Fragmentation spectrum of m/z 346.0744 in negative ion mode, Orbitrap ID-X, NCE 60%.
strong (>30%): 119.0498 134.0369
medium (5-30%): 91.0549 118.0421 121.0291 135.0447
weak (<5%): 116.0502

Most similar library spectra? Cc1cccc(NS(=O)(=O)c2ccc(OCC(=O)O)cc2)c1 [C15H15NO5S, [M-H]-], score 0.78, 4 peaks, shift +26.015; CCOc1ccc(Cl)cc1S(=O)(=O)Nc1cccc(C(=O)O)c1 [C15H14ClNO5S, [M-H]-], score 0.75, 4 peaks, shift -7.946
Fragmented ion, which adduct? [M-H]-
Formulas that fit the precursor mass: C15H19F2NO2S2 (-2.5 ppm), C17H17NO5S (-3.1 ppm), C13H13F4N5S (-3.2 ppm), C9H15F6NO6 (+3.8 ppm), C14H19Cl2F4N (-4.0 ppm); 44 CHNOPSFCl formulas within 5 ppm
Which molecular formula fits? C17H17NO5S
What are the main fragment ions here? 134.0369 C8H6O2-; 119.0498 C8H7O-; 118.0421 C8H6O-
Product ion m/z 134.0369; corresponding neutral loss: C9H10NO3S
What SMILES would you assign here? O=C(O)c1cccc(CCNS(=O)(=O)c2ccc3c(c2)CCO3)c1
Name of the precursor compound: 3-[2-(2,3-dihydro-1-benzofuran-5-sulfonamido)ethyl]benzoic acid
